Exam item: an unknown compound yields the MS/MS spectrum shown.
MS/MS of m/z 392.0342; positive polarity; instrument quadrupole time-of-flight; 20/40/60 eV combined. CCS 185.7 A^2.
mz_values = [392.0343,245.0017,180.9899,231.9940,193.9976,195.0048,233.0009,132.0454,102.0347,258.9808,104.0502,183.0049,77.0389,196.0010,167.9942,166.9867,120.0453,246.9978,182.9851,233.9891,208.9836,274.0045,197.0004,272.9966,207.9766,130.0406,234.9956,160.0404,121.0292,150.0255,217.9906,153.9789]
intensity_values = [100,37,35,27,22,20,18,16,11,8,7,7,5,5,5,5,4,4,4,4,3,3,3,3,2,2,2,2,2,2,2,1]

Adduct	[M+H]+
Formula	C17H11F2N3O2S2
Smiles	c1(OCC(=O)Nc2nc3ccc(SC(F)F)cc3s2)ccccc1C#N
Name	2-(2-cyanophenoxy)-N-{6-[(difluoromethyl)sulfanyl]-1,3-benzothiazol-2-yl}acetamide
